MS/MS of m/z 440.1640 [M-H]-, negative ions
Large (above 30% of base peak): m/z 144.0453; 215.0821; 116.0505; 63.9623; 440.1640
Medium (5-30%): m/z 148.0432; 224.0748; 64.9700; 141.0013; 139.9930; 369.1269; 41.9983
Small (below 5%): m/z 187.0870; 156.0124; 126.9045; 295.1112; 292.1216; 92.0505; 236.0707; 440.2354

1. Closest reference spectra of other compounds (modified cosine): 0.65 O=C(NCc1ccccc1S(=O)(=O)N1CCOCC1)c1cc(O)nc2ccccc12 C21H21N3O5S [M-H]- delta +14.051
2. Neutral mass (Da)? 441.1722
3. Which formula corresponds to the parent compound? C23H27N3O4S
4. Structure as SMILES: CCNC(=O)C1Cc2ccccc2N1C(=O)c1ccc(S(=O)(=O)N2CCCCC2)cc1
5. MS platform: Orbitrap ID-X, MSn scans merged into one pseudo-MS2
6. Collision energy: stepped or merged NCE 20/40/45/60
